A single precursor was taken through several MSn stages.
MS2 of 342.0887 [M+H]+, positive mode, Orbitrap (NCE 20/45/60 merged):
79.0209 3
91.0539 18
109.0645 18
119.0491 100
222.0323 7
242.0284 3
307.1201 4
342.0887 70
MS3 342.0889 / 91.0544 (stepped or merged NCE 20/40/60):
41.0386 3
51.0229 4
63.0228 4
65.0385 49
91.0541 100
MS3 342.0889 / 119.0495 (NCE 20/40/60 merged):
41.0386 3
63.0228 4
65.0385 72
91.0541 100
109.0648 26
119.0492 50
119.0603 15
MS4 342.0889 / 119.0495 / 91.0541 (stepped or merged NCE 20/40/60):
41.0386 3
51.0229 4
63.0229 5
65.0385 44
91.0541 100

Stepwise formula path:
C19H17ClNO3+, minus C12H10ClNO3 gives C7H7+
C19H17ClNO3+, minus C11H10ClNO2 gives C8H7O+, minus CO gives C7H7+
{"formula": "C19H16ClNO3", "smiles": "c1(NC(=O)c2cccc(C)c2)ccc(-c2ccc(CO)o2)c(Cl)c1"}
